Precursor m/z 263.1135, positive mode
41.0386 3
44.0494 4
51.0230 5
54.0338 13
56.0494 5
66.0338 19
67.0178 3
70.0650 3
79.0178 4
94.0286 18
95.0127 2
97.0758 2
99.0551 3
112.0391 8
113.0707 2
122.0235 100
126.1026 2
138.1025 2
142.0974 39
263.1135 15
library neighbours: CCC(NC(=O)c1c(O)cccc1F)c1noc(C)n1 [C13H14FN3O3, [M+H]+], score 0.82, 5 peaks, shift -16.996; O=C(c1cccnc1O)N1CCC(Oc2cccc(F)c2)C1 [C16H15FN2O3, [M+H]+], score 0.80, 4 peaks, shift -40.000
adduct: [M+H]+
neutral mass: 262.1066
candidate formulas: C12H22O2S2 (+0.4 ppm), C12H14N4O3 (-1.4 ppm), C7H14F4N4O2 (+3.6 ppm), C7H17F3N4OS (-4.9 ppm); 9 CHNOPSFCl formulas within 5 ppm
formula: C12H14N4O3
fragments: 142.0974 C6H12N3O+, 122.0235 C6H4NO2+, 66.0338 C4H4N+
smiles: C1C2CNC(=O)N2CCN1C(=O)c1ccc(=O)[nH]c1
instrument: Orbitrap ID-X, MSn scans merged into one pseudo-MS2
collision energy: stepped or merged NCE 20/30/40/60
